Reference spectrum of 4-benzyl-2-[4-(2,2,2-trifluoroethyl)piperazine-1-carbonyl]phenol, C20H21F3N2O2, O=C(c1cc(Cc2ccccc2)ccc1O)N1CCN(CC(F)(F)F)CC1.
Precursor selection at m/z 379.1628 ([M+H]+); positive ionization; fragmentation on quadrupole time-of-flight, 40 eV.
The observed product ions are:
{126.053, 3} "C4H7F3N+", {165.071, 3}, {169.095, 38} "C6H12F3N2+", {211.076, 100} "C14H11O2+"
